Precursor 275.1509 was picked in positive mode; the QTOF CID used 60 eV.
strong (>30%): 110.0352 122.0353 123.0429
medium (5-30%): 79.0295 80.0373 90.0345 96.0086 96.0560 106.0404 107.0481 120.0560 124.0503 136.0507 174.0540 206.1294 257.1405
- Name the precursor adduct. [M+H]+
- Mass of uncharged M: 274.1430
- Which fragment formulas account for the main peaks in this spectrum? 206.1294 C11H16N3O+; 122.0353 C5H4N3O+; 110.0352 C4H4N3O+
- Single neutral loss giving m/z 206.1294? C3H3NO
- Which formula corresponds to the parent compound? C14H18N4O2
- SMILES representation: O=C(Nc1cc(CC2CCCCC2)n[nH]1)c1ccon1
- Annotated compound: N-[3-(cyclohexylmethyl)-1H-pyrazol-5-yl]-1,2-oxazole-3-carboxamide
